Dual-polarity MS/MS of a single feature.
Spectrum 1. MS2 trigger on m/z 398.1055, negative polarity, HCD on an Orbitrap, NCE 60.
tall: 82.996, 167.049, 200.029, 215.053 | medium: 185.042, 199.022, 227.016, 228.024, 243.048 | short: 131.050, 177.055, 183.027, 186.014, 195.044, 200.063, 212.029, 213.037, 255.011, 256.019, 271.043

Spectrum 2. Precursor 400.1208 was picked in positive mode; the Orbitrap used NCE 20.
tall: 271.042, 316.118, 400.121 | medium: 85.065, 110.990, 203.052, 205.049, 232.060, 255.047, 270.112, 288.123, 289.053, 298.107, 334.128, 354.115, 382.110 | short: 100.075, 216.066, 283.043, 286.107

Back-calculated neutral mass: 399.1128 from 398.1055 as [M-H]-; 399.1135 from 400.1208 as [M+H]+.
Formula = C21H21NO5S
Fragments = from the [M-H]- precursor, 243.048 C14H11O2S-; 228.024 C13H8O2S-; 227.016 C13H7O2S-; 215.053 C13H11OS-; 82.996 C4H3S-
Smiles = COc1cccc(C2C(C(=O)c3cccs3)=C(O)C(=O)N2CC2CCCO2)c1
